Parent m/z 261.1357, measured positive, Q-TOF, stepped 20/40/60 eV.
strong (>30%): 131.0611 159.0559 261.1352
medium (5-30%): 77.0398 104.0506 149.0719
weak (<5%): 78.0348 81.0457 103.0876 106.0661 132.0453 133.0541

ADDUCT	[M+H]+
NEUTRAL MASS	260.1273
FORMULA	C13H16N4O2
RDBE	8
SMILES	Cc1c(C(=O)N(C)CCC(N)=O)ccc2cncn12
